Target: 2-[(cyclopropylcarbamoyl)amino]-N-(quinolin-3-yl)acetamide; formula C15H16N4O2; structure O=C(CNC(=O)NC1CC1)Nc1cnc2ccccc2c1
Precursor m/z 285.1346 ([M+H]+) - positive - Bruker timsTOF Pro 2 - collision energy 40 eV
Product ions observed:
strong (>30%): 145.0768 [C9H9N2+] 157.0767 [C10H9N2+]
medium (5-30%): 171.0560 [C10H7N2O+] 202.0983 [C11H12N3O+] 228.0775 [C12H10N3O2+]
weak (<5%): 117.0580 118.0659 128.0500 [C9H6N+] 130.0653 [C9H8N+]
